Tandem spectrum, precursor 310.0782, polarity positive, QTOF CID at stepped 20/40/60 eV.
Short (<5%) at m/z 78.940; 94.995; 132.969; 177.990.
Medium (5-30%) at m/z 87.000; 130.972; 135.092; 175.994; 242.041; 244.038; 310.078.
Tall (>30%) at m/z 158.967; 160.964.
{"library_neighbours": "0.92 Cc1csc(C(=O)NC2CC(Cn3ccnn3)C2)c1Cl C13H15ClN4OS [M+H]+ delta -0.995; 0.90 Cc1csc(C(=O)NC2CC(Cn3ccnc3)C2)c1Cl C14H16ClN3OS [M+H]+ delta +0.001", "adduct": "[M+H]+", "candidate_formulas": "C14H16ClN3OS (+2.1 ppm), C7H15F3N3O5P (+2.5 ppm), C7H12F5N5OS (+8.6 ppm); 62 CHNOPSFCl formulas within 10 ppm", "formula": "C14H16ClN3OS", "smiles": "Cc1csc(C(=O)NC2CC(Cn3cccn3)C2)c1Cl", "name": "3-chloro-4-methyl-N-[(1s,3s)-3-[(1H-pyrazol-1-yl)methyl]cyclobutyl]thiophene-2-carboxamide"}
